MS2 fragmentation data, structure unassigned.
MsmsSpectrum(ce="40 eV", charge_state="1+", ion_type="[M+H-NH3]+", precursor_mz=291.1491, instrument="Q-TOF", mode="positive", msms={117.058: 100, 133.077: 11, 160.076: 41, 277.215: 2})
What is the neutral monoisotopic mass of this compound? 307.1685
Label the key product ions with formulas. 160.076 C10H10NO+; 133.077 C8H9N2+; 117.058 C8H7N+
Empirical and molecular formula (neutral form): C19H21N3O
What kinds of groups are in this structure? amide, primary amine, benzene ring, pyridine
Can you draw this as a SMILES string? Cc1nc(C2CC2)ccc1C(=O)NC1Cc2ccccc2C1N
Which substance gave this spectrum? N-[(1R,2R)-1-amino-2,3-dihydro-1H-inden-2-yl]-6-cyclopropyl-2-methylpyridine-3-carboxamide
